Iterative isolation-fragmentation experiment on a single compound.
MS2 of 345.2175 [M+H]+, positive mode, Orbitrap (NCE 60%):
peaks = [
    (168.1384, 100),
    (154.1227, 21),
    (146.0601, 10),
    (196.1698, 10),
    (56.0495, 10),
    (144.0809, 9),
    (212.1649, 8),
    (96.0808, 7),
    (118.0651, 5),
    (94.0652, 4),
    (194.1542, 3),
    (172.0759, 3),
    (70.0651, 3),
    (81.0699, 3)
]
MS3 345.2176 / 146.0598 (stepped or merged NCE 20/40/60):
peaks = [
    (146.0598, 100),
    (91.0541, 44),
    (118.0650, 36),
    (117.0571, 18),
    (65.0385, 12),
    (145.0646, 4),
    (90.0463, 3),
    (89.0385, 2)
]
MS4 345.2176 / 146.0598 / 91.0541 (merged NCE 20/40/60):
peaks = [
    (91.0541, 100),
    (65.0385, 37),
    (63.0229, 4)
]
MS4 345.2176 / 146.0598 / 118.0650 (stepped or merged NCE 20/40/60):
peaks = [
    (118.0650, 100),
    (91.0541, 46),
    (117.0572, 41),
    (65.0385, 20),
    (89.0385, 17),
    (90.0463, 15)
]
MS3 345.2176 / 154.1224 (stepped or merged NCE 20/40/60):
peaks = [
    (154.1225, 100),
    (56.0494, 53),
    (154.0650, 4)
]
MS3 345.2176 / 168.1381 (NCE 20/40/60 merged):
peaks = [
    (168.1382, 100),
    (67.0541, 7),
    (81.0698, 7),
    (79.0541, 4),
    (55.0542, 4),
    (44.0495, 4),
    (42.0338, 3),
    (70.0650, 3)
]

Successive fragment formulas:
C20H29N2O3+, minus C11H21NO2 gives C9H8NO+, minus C2HNO gives C7H7+
C20H29N2O3+, minus C11H21NO2 gives C9H8NO+, minus CO gives C8H8N+
C20H29N2O3+, minus C11H13NO2 gives C9H16NO+
C20H29N2O3+, minus C10H11NO2 gives C10H18NO+
Deduce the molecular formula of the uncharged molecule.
C20H28N2O3
Suggested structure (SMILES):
c12cc[nH]c1cc(OCC(O)CN1CCC3(CCOCC3)CC1)cc2
